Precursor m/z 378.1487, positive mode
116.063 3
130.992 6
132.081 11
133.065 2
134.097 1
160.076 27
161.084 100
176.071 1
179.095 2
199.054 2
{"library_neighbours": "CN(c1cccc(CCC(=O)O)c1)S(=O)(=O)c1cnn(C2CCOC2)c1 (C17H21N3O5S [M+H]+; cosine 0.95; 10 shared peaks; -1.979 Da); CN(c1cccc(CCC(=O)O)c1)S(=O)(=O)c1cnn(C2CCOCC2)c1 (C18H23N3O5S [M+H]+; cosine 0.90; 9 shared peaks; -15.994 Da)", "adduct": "[M+H]+", "formula": "C18H23N3O4S", "fragments": "161.084 C10H11NO+; 160.076 C10H10NO+; 132.081 C9H10N+; 130.992 C3H3N2O2S+", "smiles": "CN(c1cccc(CCC(=O)O)c1)S(=O)(=O)c1cnn(C2CCCC2)c1", "name": "3-[3-(N-methyl-1-cyclopentyl-1H-pyrazole-4-sulfonamido)phenyl]propanoic acid", "instrument": "Bruker timsTOF Pro 2", "collision_energy": "40 eV", "ccs": "183.4"}
